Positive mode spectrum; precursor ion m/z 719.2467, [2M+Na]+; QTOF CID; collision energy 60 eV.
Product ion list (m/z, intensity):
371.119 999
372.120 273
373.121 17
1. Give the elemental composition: C18H18F2N2O3
